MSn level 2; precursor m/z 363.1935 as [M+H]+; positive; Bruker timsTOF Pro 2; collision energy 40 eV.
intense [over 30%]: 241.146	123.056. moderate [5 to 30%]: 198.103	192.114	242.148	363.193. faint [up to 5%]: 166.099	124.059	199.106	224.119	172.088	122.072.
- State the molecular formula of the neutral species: C20H22N6O
- What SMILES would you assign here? c1ccc(-c2nccc(N3CCN(C(=O)c4n[nH]c(C)c4C)CC3)n2)cc1
